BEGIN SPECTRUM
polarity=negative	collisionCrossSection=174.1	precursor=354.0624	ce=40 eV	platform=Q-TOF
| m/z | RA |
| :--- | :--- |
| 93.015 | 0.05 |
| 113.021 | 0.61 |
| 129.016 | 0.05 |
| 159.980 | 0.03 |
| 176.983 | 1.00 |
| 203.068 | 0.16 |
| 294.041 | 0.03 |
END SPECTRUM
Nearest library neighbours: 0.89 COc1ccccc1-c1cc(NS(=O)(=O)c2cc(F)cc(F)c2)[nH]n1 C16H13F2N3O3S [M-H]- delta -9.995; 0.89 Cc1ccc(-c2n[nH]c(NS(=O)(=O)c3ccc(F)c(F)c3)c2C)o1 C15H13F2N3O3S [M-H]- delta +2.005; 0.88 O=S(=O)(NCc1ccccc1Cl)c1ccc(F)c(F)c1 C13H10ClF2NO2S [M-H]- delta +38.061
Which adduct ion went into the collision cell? [M-H]-
Which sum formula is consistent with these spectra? C16H15F2NO4S
Structural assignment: C(=O)(OC)C(Cc1ccccc1)NS(=O)(=O)c1cc(F)cc(F)c1
